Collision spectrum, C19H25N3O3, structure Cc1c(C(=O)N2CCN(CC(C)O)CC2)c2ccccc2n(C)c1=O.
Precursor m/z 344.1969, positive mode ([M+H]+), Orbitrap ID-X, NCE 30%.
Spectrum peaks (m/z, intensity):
127.1225 (10%) C7H15N2+
172.0755 (39%) C11H10NO+
200.0704 (100%) C12H10NO2+
269.1283 (11%) C16H17N2O2+
301.1543 (10%) C17H21N2O3+
326.1874 (10%) C19H24N3O2+
344.1968 (41%) C19H26N3O3+
